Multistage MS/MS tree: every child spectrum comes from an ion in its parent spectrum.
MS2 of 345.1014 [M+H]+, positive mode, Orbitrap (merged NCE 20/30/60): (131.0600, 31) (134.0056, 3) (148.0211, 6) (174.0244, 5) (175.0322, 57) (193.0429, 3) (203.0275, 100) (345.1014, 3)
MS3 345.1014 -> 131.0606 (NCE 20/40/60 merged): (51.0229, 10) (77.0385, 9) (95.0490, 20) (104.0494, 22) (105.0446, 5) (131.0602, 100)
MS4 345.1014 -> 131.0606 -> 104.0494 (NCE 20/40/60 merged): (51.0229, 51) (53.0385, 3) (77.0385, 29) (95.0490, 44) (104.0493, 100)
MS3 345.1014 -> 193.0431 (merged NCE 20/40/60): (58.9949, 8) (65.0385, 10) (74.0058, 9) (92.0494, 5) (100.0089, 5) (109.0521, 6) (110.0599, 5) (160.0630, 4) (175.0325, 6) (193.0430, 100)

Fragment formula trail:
C16H17N4O3S+ -(C8H10N2O3S)-> C8H7N2+ -(CHN)-> C7H6N+
Predicted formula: C16H16N4O3S. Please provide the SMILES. CCN(C(=O)c1cccc(Nc2nccs2)c1)C1CC(=O)NC1=O.
